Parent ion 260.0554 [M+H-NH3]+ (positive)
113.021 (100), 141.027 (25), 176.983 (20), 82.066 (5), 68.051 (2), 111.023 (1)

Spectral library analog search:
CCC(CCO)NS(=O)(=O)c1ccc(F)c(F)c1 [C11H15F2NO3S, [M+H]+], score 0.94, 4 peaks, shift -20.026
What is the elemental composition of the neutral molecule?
C11H14F2N2O2S
Major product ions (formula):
176.983 C6H3F2O2S+; 113.021 C6H3F2+; 82.066 C5H8N+
Total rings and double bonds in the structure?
5
Which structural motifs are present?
primary amine, sulfonamide, benzene ring, piperidine, aryl fluoride
2D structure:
NC1CCCN(S(=O)(=O)c2ccc(F)c(F)c2)C1
Molecule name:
1-(3,4-difluorobenzenesulfonyl)piperidin-3-amine
MS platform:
Bruker timsTOF Pro 2
CE:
40 eV
CCS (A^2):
146.7
